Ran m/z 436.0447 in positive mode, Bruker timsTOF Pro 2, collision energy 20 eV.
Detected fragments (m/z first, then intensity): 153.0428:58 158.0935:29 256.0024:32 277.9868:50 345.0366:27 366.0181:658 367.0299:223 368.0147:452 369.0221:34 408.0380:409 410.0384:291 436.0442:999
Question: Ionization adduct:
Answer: [M+Na]+
Question: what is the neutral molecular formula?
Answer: C18H13Cl2N7O
Question: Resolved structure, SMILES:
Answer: C(NC(=O)c1ccn(-c2ccc(Cl)cc2Cl)n1)(c1ccccc1)c1nn[nH]n1
